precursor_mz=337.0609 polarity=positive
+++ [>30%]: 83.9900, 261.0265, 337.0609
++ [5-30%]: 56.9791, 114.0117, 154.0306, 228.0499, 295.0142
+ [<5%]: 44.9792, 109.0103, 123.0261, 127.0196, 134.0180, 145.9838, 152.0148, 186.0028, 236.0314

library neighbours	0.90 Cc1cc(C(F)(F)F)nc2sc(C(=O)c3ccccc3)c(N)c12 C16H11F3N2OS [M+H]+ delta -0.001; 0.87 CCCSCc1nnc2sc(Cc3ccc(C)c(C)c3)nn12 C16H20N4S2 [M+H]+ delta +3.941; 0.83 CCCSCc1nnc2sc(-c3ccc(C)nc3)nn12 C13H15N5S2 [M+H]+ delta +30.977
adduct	[M+H]+
formula	C14H16N4S3
fragments	261.0265 C11H9N4S2+; 154.0306 C5H6N4S+; 56.9791 C2HS+
rdbe	9
smiles	CC(C)SCc1nnc2sc(CSc3ccccc3)nn12
instrument	Orbitrap ID-X
collision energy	NCE 20/30/60 merged
